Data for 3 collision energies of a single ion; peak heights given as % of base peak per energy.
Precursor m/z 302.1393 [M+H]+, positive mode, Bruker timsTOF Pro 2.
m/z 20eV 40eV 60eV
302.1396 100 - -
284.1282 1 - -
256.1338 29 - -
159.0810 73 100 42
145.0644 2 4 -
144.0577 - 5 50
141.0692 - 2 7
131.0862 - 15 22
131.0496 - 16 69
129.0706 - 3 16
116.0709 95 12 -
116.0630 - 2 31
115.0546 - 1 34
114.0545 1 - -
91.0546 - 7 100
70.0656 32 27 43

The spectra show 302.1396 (C17H20NO4+) as the strongest signal at low energy, with 91.0546 (C7H7+) taking its place at high energy.
- Empirical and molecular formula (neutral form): C17H19NO4
- SMILES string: CCc1oc2ccccc2c1CC(=O)N1CCCC1C(=O)O
